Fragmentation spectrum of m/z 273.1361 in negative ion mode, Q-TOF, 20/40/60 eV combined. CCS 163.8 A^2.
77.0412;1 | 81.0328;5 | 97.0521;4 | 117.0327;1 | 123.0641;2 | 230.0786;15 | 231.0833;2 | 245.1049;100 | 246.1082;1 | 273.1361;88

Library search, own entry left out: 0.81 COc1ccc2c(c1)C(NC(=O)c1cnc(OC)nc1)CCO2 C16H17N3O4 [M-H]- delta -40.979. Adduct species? [M-H]-. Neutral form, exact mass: 274.1430. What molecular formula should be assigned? C14H18N4O2. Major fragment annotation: 245.1049 C12H13N4O2-; 97.0521 C3H5N4-. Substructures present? amide; methoxy; benzene ring. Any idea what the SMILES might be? CCn1cnnc1CNC(=O)C(OC)c1ccccc1.
